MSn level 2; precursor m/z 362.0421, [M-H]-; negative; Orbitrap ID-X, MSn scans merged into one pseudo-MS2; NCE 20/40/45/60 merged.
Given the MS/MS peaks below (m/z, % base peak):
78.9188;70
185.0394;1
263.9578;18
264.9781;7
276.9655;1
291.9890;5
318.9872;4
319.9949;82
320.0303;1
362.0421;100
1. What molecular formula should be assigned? C15H15BrFN5
2. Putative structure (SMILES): Cc1nc(-c2cnc(-c3ccc(Br)cc3F)[nH]2)n(C(C)C)n1
